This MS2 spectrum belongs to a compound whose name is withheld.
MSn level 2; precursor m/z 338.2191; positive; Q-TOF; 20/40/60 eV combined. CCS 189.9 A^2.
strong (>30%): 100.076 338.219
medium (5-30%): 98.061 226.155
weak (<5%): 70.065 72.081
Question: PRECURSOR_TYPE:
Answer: [M+H]+
Question: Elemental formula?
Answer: C16H27N5O3
Question: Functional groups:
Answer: amide, tertiary amine, piperazine, morpholine
Question: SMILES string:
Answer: CC(C)c1nc(CN2CCN(C(=O)CN3CCOCC3)CC2)no1
